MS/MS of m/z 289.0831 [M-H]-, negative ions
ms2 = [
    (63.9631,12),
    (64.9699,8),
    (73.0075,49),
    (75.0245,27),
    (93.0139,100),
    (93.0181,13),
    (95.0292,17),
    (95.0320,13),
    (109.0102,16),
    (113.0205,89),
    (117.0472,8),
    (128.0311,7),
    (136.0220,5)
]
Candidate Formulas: C12H16F2N2O2S (+1.1 ppm), C8H15N6O4P (+3.9 ppm), C15H10N6O (-4.2 ppm), C13H19ClO5 (-5.9 ppm); 45 CHNOPSFCl formulas within 10 ppm
Formula: C12H16F2N2O2S
Groups: secondary amine; sulfonamide; benzene ring; piperidine; aryl fluoride
Smiles: O=S(=O)(NCC1CCCCN1)c1cccc(F)c1F
Instrument: Bruker timsTOF Pro 2
Collision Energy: 60 eV
Ccs: 163.4
